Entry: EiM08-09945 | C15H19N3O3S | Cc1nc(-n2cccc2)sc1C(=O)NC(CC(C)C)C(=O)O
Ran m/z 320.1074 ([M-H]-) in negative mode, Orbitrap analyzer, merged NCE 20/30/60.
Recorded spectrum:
strong (>30%): 70.9953 163.0322
medium (5-30%): 320.1054 66.0342 156.0653 209.0738
weak (<5%): 41.9979 57.9750 82.0654 276.1157 207.0218 98.0061
